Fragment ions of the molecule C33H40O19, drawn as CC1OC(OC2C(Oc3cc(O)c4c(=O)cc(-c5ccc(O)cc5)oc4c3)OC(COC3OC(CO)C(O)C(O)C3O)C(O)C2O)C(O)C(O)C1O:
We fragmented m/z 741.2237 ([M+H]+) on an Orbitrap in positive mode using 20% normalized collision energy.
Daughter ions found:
- Minor (<5%): 85.028 / 129.054 / 433.113
- Intermediate (5-30%): 579.171
- Dominant (>30%): 271.060
